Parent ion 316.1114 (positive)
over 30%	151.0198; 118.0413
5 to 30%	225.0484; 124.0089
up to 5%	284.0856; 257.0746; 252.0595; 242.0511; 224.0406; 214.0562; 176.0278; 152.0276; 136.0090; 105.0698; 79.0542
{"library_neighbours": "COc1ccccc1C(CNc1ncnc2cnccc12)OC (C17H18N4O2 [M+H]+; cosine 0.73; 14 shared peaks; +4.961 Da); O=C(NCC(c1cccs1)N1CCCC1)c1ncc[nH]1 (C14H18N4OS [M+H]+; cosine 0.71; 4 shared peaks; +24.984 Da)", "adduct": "[M+H]+", "neutral_mass": "315.1041", "candidate_formulas": "C16H17N3O2S (-0.1 ppm), C16H14F5N (-1.6 ppm), C11H20F2NO5P (-1.9 ppm); 24 CHNOPSFCl formulas within 5 ppm", "formula": "C16H17N3O2S", "fragments": "284.0856 C15H14N3OS+, 152.0276 C6H6N3S+, 151.0198 C6H5N3S+, 118.0413 C8H6O+, 105.0698 C8H9+", "smiles": "COc1ccccc1C(CNc1ncnc2ccsc12)OC", "instrument": "Orbitrap ID-X", "collision_energy": "60% (normalized)"}
